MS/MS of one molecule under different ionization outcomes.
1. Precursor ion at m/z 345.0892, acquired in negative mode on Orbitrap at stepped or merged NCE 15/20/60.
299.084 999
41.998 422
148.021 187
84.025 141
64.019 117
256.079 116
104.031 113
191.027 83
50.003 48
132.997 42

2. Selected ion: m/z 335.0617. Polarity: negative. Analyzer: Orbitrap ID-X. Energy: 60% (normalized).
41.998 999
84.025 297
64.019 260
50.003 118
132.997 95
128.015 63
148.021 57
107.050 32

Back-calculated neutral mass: 300.0910 from 345.0892 as [M+HCOO]-, 300.0923 from 335.0617 as [M+Cl]-.
Which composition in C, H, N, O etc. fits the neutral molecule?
C13H14F2N2O4
Main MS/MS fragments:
from the [M+Cl]- precursor, 148.021 C5H4F2NO2-, 128.015 C5H3FNO2-, 84.025 C4H3FN-, 50.003 C3N-, 41.998 CNO-
Structural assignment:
C(N)(=O)C(F)(F)C1(O)CN(C(=O)OCc2ccccc2)C1
